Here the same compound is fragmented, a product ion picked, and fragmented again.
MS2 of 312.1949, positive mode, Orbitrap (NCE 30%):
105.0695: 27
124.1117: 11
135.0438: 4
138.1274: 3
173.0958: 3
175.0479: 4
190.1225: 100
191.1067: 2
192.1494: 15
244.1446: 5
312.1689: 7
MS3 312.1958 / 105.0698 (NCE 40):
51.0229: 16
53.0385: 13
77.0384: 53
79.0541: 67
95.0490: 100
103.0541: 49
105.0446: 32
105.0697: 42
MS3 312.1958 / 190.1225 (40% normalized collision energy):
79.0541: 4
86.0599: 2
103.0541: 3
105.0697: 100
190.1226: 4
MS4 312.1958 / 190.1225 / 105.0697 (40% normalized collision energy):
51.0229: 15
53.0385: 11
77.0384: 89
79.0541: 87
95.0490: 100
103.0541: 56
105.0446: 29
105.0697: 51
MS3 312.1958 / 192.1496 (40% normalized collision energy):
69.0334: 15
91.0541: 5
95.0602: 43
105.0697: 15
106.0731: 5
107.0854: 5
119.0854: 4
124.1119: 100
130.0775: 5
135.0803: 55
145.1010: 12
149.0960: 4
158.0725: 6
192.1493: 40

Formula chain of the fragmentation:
C20H26NO2+, minus C12H17NO2 gives C8H9+
C20H26NO2+, minus C8H10O gives C12H16NO+, minus C4H7NO gives C8H9+
ADDUCT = [M+H]+
FORMULA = C20H25NO2
SMILES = Cc1ccc(OCCCC(=O)NCCc2ccccc2)c(C)c1
NAME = 4-(2,4-dimethylphenoxy)-N-(2-phenylethyl)butanamide
